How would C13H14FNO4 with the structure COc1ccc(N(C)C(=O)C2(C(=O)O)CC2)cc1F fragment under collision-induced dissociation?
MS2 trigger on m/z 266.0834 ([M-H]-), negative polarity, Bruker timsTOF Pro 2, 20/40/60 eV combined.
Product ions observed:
+++ [above 30% of base peak]: [138.0364	139.0439	207.0694]
++ [5-30%]: [154.0676	222.0934]
+ [below 5%]: [150.0480	158.0279	165.0683	205.0700	206.0605]
Collision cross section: 168.9
